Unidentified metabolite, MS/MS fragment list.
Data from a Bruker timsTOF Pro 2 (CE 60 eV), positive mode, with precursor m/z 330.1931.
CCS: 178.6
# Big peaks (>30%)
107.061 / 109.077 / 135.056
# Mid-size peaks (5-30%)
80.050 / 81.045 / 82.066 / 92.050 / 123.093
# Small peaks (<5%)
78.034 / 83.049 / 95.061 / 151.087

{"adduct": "[M+H]+", "formula": "C17H23N5O2", "smiles": "CCn1cc(C2OCCCC2NC(=O)Nc2cnccc2C)cn1"}
